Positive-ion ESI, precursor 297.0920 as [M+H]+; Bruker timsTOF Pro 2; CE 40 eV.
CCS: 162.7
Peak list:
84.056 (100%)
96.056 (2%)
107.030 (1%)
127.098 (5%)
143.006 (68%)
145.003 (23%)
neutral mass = 296.0840
candidate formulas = C15H18Cl2N2 (+0.1 ppm), C13H14ClFN4O (+2.4 ppm), C8H17ClN6O2S (+8.4 ppm); 47 CHNOPSFCl formulas within 10 ppm
formula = C13H14ClFN4O
fragments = 143.006 C7H5ClF+; 127.098 C5H11N4+; 84.056 C3H6N3+
smiles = CN(Cc1ncnn1C)C(=O)Cc1c(F)cccc1Cl
name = 2-(2-chloro-6-fluorophenyl)-N-methyl-N-[(1-methyl-1H-1,2,4-triazol-5-yl)methyl]acetamide
